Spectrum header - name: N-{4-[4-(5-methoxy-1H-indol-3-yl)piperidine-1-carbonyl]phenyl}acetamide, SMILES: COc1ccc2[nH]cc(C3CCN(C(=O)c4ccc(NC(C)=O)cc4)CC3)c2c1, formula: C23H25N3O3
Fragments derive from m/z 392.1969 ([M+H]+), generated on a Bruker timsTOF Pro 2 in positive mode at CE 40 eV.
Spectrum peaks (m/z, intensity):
strong, 30-100% | 120.045 [C7H6NO+] / 162.056 [C9H8NO2+]
medium, 5-30% | 121.029
weak, 0-5% | 92.050 [C6H6N+]
Collision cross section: 206.7
